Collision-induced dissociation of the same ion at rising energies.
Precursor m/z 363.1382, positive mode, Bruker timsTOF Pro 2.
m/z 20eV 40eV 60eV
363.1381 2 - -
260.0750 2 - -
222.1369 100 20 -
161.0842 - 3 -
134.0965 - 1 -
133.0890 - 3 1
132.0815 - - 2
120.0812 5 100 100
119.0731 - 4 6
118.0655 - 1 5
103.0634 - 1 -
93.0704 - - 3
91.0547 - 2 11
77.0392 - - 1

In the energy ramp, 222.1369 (C12H18N2O2+) starts as the base peak and 120.0812 (C8H10N+) ends as it.
{"adduct": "[M+H]+", "fragments": "222.1369 C12H18N2O2+, 120.0812 C8H10N+, 91.0547 C7H7+", "formula": "C18H22N2O4S", "smiles": "N(CCO)C(=O)CCN(c1ccc(C)cc1)S(=O)(=O)c1ccccc1"}
